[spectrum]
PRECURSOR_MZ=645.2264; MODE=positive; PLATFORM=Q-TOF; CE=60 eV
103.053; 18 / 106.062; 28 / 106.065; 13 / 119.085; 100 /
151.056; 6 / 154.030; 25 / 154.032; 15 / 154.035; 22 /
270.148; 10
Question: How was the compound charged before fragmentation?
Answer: [2M+Na]+
Question: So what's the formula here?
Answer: C15H21NO4S
Question: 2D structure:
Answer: CCc1ccc(CS(=O)(=O)N(CC(=O)O)C2CCC2)cc1
